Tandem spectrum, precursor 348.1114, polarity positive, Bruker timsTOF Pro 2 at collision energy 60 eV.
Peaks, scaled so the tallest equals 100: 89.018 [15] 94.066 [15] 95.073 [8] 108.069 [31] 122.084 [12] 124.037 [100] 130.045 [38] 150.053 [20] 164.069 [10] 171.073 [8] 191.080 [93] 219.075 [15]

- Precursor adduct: [M+H]+
- Formula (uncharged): C13H16F3N5OS
- Output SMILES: Cc1nnc(N(C)C(=O)Cc2c(C)nn(CC(F)(F)F)c2C)s1
